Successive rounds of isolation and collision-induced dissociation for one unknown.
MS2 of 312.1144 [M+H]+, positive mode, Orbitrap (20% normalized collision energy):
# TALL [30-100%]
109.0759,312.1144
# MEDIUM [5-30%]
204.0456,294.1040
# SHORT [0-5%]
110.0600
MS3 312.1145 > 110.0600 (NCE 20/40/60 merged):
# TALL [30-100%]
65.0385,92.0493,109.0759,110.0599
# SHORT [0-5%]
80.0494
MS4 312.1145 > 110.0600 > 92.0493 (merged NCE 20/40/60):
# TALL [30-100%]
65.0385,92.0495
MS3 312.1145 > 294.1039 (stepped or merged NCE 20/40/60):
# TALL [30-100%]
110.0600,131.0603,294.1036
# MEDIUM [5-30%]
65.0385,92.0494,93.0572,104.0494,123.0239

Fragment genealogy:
C17H15FN3O2+ -(H2O)-> C17H13FN3O+
Give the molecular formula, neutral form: C17H14FN3O2. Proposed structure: O=C(Cc1cc(-c2ccccc2F)on1)NCc1ccccn1.
